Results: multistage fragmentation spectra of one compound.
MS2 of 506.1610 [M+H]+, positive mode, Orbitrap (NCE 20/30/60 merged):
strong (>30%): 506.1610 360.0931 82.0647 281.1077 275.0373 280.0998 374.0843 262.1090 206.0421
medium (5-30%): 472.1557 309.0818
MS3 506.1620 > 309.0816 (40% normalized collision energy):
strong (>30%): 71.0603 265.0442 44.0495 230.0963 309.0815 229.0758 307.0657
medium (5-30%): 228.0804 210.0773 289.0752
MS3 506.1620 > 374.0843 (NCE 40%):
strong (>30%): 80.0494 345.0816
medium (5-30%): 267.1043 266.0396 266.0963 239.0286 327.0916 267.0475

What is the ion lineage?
C21H25FN7O5S+ -(C8H11N3O3)-> C13H14FN4O2S+
Assigned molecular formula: C21H24FN7O5S. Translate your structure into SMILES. CC(C)c1noc(C2CCN(c3ncnc(Nc4ccc(S(C)(=O)=O)cc4F)c3[N+](=O)[O-])CC2)n1.
